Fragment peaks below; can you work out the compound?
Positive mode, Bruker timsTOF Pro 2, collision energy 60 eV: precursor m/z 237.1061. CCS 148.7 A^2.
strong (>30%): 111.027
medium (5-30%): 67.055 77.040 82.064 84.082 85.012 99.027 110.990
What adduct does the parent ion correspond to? [M+H-CH3OH]+. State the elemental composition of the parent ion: C12H17N2OS+. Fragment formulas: 111.027 C6H7S+; 99.027 C5H7S+; 67.055 C5H7+. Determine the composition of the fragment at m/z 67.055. C5H7+. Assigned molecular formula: C13H20N2O2S. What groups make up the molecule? methoxy; urea; thiophene. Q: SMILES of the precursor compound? COC1(CNC(=O)NCCc2ccsc2)CCC1. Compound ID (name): 3-[(1-methoxycyclobutyl)methyl]-1-[2-(thiophen-3-yl)ethyl]urea.
